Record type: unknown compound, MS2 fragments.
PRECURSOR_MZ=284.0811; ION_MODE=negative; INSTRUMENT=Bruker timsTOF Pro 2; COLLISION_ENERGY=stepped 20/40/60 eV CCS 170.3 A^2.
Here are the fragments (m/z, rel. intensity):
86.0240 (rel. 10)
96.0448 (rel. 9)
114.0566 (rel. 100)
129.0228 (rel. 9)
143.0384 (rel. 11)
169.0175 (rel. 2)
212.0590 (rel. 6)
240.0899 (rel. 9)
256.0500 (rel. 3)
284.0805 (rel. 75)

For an [M-H]- ion, the uncharged species has mass 284.0811 + 1.0073 = 285.0884 Da.
30 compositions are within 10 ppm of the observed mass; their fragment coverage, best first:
C9H19NO7S +0.5 ppm, 100%
C12H16ClN3O3 +1.3 ppm, 100%
C13H11N5O3 +7.7 ppm, 100%
The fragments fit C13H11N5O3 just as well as C12H16ClN3O3, but the true formula is C12H16ClN3O3 (+1.3 ppm, RDBE 6).
My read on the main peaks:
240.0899 C11H15ClN3O-, loss of carbon dioxide (CO2)
212.0590 C9H11ClN3O-, loss of C3H4O2
143.0384 C6H8ClN2-, loss of C6H7NO3
129.0228 C5H6ClN2-, loss of C7H9NO3
114.0566 C5H8NO2-, loss of C7H7ClN2O
96.0448 C5H6NO-, loss of C7H9ClN2O2
86.0240 C3H4NO2-, loss of C9H11ClN2O
Substructures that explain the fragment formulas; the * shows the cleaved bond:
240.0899 *C1(NC(=O)Cn2nc(C)c(Cl)c2C)CCC1
143.0384 *Cn1nc(C)c(Cl)c1C
129.0228 *n1nc(C)c(Cl)c1C
114.0566 *NC1(C(=O)O)CCC1
Thus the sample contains 1-[2-(4-chloro-3,5-dimethyl-1H-pyrazol-1-yl)acetamido]cyclobutane-1-carboxylic acid (C12H16ClN3O3), drawn as Cc1nn(CC(=O)NC2(C(=O)O)CCC2)c(C)c1Cl.
